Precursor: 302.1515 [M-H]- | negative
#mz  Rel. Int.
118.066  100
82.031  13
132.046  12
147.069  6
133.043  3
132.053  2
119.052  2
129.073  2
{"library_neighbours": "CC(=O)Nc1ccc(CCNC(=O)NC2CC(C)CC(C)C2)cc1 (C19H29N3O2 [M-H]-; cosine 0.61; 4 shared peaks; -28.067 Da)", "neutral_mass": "303.1583", "formula": "C16H21N3O3", "precursor_ion": "C16H20N3O3-", "rdbe": "8", "smiles": "CC(=O)Nc1ccc(CCNC(=O)CC2CCC(=O)N2)cc1", "instrument": "Bruker timsTOF Pro 2", "collision_energy": "60 eV", "ccs": "169.3"}
